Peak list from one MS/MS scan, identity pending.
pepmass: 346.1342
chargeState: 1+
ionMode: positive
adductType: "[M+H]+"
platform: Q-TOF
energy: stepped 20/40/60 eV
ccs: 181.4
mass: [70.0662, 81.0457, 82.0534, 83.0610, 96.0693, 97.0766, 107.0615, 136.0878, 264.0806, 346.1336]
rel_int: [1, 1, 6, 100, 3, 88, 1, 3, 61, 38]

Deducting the [M+H]+ adduct from the precursor gives 346.1342 - 1.0073 = 345.1269 Da.
10 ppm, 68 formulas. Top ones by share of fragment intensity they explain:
C24H15N3 +0.9 ppm, 100%
C16H16F5N3 +1.4 ppm, 100%
C14H13F2N9 +2.1 ppm, 100%
C16H19N5O2S +2.8 ppm, 100%
Both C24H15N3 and C16H19N5O2S rationalize the MS/MS pattern to the same extent, and the correct formula is C16H19N5O2S (+2.8 ppm, RDBE 10).
Fragment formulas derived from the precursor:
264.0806 C12H14N3O2S+, loss of C4H6N2
136.0878 C7H10N3+, loss of C9H10N2O2S
97.0766 C5H9N2+, loss of C11H11N3O2S
83.0610 C4H7N2+, loss of C12H13N3O2S
82.0534 C4H6N2+, loss of C12H14N3O2S
Matched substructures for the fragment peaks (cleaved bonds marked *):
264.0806 *C1CN(S(=O)(=O)c2cccc(C#N)c2)CCN1C
97.0766 *C1CN(*)CCN1C
83.0610 *c1nccn1C
82.0534 *c1nccn1C
Structure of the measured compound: 3-{[4-methyl-3-(1-methyl-1H-imidazol-2-yl)piperazin-1-yl]sulfonyl}benzonitrile, C16H19N5O2S, CN1CCN(S(=O)(=O)c2cccc(C#N)c2)CC1c1nccn1C.
